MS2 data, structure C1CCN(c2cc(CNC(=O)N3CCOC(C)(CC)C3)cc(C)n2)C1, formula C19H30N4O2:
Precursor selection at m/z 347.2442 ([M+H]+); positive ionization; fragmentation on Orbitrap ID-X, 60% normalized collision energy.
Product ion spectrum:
ProductMz	abundance (%)	Annotation
176.082	24	C9H10N3O+
176.131	3	C11H16N2+
216.113	25	C12H14N3O+
218.129	100	C12H16N3O+
